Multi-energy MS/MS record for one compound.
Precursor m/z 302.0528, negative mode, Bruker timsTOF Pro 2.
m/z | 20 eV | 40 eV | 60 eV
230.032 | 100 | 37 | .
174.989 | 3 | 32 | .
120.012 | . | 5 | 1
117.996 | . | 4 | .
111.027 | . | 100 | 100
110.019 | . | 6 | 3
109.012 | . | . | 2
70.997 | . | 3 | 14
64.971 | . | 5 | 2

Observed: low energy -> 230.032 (C9H12NO2S2-) base peak; high energy -> 111.027 (C6H7S-) base peak.
{"adduct": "[M-H]-", "fragments": "230.032 C9H12NO2S2-, 174.989 C6H7O2S2-, 111.027 C6H7S-", "formula": "C12H17NO4S2", "smiles": "Cc1cc(C)c(S(=O)(=O)N(CCC(=O)O)C2CC2)s1", "name": "3-(N-cyclopropyl-3,5-dimethylthiophene-2-sulfonamido)propanoic acid"}
